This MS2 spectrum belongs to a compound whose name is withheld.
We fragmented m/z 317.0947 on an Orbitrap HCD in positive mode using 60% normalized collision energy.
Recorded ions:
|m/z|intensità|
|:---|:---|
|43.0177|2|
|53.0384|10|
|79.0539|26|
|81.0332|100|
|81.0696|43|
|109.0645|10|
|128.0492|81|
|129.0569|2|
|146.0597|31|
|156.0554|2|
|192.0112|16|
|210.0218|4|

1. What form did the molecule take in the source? [M+H]+
2. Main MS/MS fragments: 192.0112 C9H6NO2S+, 128.0492 C9H6N+, 109.0645 C7H9O+, 81.0696 C6H9+, 81.0332 C5H5O+, 79.0539 C6H7+, 53.0384 C4H5+
3. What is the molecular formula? C16H16N2O3S
4. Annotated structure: CC(Cc1ccoc1)NS(=O)(=O)c1cccc2cccnc12
